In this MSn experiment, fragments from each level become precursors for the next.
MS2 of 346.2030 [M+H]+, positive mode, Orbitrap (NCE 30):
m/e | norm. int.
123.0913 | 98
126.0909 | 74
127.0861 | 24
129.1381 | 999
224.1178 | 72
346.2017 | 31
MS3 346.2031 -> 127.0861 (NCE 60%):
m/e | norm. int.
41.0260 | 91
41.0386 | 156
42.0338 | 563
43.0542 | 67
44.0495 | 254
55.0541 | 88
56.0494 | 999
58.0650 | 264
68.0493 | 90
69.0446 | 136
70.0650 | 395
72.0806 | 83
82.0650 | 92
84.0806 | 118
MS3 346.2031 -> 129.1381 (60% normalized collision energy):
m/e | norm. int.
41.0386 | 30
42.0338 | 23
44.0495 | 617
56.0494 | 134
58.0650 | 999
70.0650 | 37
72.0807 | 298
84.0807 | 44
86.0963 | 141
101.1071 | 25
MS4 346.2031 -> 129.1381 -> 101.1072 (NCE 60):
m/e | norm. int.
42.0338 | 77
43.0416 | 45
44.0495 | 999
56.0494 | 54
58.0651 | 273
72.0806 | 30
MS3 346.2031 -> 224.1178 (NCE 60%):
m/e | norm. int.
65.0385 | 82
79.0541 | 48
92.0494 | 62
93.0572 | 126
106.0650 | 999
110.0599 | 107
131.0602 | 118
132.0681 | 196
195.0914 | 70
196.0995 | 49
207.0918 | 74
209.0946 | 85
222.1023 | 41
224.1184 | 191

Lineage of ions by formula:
C18H25FN5O+ -(C12H14FN3)-> C6H11N2O+
C18H25FN5O+ -(C11H8FN3O)-> C7H17N2+ -(C2H4)-> C5H13N2+
{"formula": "C18H24FN5O", "smiles": "n1cc(NC(=O)N2CCCN(CC)CC2)c(C)n1-c1ccccc1F"}
